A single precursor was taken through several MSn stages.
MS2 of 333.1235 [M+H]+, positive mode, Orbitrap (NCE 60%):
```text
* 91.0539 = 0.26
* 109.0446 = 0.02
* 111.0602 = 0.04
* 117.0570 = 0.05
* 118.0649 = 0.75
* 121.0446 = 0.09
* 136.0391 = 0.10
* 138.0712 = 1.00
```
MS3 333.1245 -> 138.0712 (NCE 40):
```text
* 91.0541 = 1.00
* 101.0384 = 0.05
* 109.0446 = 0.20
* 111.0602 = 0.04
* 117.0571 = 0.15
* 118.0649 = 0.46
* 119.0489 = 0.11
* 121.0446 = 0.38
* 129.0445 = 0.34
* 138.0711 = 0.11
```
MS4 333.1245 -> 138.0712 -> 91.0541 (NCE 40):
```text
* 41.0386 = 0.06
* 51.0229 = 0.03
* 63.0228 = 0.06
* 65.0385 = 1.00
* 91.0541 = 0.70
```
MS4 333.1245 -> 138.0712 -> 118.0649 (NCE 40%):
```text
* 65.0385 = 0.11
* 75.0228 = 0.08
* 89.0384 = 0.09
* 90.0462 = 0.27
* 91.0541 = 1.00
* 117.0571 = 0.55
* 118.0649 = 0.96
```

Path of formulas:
C17H18FN2O4+ -(C9H9NO4)-> C8H9FN+ -(CH2FN)-> C7H7+
C17H18FN2O4+ -(C9H9NO4)-> C8H9FN+ -(FH)-> C8H8N+
{"formula": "C17H17FN2O4", "smiles": "c1(F)cccc(C(CNC(=O)Nc2ccc3c(c2)OCO3)OC)c1"}
